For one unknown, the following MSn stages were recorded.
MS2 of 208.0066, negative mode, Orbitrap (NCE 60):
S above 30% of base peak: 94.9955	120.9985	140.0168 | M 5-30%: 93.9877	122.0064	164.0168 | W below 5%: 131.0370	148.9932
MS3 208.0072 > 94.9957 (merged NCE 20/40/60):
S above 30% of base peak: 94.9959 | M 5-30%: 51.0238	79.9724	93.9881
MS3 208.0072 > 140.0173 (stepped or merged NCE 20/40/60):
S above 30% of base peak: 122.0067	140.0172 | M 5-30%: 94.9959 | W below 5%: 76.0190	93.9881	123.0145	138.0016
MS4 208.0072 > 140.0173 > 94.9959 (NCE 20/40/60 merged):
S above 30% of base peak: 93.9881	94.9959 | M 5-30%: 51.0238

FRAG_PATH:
C9H6NO3S- -(C3O2)-> C6H6NOS- -(CH3NO)-> C5H3S-
1. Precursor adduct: [M-H]-
2. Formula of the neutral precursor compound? C9H7NO3S
3. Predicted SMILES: O=C1CSc2ccc(C(=O)O)cc2N1
